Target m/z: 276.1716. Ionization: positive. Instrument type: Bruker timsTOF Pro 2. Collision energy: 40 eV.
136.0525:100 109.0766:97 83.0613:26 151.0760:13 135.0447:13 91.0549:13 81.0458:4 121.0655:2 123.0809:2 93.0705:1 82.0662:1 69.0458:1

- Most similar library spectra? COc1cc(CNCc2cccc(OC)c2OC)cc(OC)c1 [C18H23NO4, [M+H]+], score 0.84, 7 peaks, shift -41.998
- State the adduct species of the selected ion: [M+H]+
- What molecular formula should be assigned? C15H21N3O2
- What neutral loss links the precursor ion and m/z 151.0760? C6H11N3
- How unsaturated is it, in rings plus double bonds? 7
- Annotation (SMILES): COc1cccc(CNC(C)c2nccn2C)c1OC
- Which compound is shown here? [(2,3-dimethoxyphenyl)methyl][1-(1-methyl-1H-imidazol-2-yl)ethyl]amine
